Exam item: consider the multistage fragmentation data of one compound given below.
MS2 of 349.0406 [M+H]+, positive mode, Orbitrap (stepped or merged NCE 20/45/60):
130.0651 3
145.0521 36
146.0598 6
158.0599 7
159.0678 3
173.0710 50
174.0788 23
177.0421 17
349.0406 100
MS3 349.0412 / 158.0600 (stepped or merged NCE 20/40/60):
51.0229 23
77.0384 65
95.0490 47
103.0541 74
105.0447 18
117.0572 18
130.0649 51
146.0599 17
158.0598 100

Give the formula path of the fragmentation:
C16H14ClN2O3S+, minus C6H6ClNO2S gives C10H8NO+
1. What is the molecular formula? C16H13ClN2O3S
2. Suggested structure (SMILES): O=S(=O)(NCc1cncc(-c2ccco2)c1)c1ccccc1Cl
